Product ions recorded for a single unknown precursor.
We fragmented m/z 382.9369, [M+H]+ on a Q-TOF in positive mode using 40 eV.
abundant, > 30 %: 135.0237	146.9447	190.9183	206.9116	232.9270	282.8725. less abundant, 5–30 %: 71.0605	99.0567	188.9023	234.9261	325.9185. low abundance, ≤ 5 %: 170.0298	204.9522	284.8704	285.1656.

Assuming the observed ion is [M+H]+, M is 382.9369 - 1.0073 = 381.9296 Da.
Elemental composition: C10H11BrN2O5S2, +0.9 ppm, RDBE 6.
Working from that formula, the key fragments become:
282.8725 C6H4BrO4S2+, loss of C4H8N2O
206.9116 C5H4BrO2S+, loss of C5H8N2O3S
135.0237 C3H7N2O2S+, loss of C7H5BrO3S
99.0567 C4H7N2O+, loss of C6H5BrO4S2
71.0605 C3H7N2+, loss of C7H5BrO5S2
Fragment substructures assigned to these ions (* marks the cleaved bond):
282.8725 *S(=O)(=O)c1sc(C(=O)OC)cc1Br
206.9116 *OC(=O)c1cc(Br)c(*)s1
99.0567 *N1CCNC(=O)C1
The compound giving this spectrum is methyl 4-bromo-5-[(3-oxopiperazin-1-yl)sulfonyl]thiophene-2-carboxylate, C10H11BrN2O5S2, SMILES COC(=O)c1cc(Br)c(S(=O)(=O)N2CCNC(=O)C2)s1.
